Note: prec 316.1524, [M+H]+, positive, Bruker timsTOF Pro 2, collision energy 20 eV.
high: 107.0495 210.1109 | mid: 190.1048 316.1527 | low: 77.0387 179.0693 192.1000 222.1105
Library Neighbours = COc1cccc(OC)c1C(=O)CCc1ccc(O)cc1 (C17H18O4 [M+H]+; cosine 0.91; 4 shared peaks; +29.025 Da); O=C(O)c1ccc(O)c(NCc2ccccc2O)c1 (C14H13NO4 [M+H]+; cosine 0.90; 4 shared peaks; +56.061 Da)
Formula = C16H20F3NO2
Precursor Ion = C16H21F3NO2+
Fragments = 210.1109 C9H15F3NO+, 190.1048 C9H14F2NO+, 107.0495 C7H7O+
Diagnostic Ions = 107.0495 = hydroxybenzyl
Smiles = CN(Cc1ccc(O)cc1)C(=O)C1CCCCC1C(F)(F)F
